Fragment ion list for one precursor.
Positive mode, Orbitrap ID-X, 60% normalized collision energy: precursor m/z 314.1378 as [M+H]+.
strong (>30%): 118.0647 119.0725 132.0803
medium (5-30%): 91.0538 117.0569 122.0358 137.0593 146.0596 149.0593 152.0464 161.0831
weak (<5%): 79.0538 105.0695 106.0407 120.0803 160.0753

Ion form [M+H]+; neutral M computed as 314.1378 - 1.0073 = 313.1305.
5 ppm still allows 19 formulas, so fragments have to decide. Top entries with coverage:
C13H20ClN5O2 -0.1 ppm, 96%
C12H20N5O3P +0.5 ppm, 100%
C11H16FN7O3 +2.1 ppm, 100%
C18H19NO4 -2.8 ppm, 100%
Parsimony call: C18H19NO4 (-2.8 ppm, RDBE 10) beats C12H20N5O3P, which covers the fragments equally but needs more heteroatom kinds.
Peak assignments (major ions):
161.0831 C10H11NO+, loss of C8H9O3
152.0464 C8H8O3+, loss of C10H12NO
132.0803 C9H10N+, loss of C9H10O4
119.0725 C8H9N+, loss of C10H11O4
118.0647 C8H8N+, loss of C10H12O4
The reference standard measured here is 1-(2,3-dihydro-1H-indol-1-yl)-2-[4-(hydroxymethyl)-2-methoxyphenoxy]ethanone, C18H19NO4, c1(CO)ccc(OCC(=O)N2CCc3ccccc32)c(OC)c1.
